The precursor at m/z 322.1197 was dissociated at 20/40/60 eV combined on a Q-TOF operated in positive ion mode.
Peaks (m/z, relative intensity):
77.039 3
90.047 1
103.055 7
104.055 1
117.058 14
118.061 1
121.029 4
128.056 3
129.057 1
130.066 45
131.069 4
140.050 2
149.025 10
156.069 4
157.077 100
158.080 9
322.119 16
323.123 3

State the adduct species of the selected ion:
[M+H]+
Elemental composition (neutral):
C18H15N3O3
What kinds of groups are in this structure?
carboxylic acid; amide; benzene ring; pyrazole
Structural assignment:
O=C(O)c1ccc(C(=O)NCc2ccccc2-n2cccn2)cc1
